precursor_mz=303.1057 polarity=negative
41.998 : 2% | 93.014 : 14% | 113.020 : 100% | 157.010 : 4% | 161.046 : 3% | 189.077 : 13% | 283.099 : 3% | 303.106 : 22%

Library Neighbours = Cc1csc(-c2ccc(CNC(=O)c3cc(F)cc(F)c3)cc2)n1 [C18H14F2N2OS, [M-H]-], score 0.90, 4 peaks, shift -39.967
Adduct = [M-H]-
Formula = C15H14F2N4O
Diagnostic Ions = 41.998 = cyanate
Name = 3,5-DIFLUORO-N-[2-(PYRROLIDIN-1-YL)PYRIMIDIN-5-YL]BENZAMIDE
Smiles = O=C(Nc1cnc(N2CCCC2)nc1)c1cc(F)cc(F)c1
Instrument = Orbitrap ID-X
Collision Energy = NCE 45
